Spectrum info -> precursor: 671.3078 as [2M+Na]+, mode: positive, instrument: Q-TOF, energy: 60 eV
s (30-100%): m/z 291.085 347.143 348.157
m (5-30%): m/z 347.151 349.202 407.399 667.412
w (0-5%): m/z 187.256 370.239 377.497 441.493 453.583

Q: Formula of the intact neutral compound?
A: C18H20N4O2
Q: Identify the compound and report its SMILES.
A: Cc1cc(-c2nc(-c3ccc4c(c3)CCO4)no2)nn1C(C)(C)C
Q: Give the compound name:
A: 5-(1-tert-butyl-5-methyl-1H-pyrazol-3-yl)-3-(2,3-dihydro-1-benzofuran-5-yl)-1,2,4-oxadiazole
